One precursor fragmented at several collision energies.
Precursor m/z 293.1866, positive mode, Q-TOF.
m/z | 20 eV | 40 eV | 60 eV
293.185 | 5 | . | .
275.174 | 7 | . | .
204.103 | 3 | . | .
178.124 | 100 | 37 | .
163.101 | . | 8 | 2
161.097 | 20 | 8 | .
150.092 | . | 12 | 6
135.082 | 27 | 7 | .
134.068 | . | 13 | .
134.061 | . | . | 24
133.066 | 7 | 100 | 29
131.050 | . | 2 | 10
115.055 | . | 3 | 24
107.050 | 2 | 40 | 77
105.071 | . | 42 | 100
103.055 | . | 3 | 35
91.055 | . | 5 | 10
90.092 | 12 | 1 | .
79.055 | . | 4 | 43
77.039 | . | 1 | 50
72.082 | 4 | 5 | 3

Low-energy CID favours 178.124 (C11H16NO+), whereas high-energy CID favours 105.071 (C8H9+).
Precursor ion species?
[M+H]+
Predicted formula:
C16H24N2O3
Top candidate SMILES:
CCOc1ccc(C2CC2NC(=O)NCC(O)CC)cc1
Can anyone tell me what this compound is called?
1-[(1R,2S)-2-(4-ethoxyphenyl)cyclopropyl]-3-[(2S)-2-hydroxybutyl]urea
